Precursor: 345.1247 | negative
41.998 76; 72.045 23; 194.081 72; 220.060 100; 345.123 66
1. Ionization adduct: [M-H]-
2. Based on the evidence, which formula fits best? C18H19FN2O4
3. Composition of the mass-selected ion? C18H18FN2O4-
4. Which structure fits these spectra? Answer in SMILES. CC(O)(CNC(=O)NCc1ccc(F)cc1)c1ccc2c(c1)OCO2
5. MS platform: Orbitrap ID-X
6. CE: 15% (normalized)
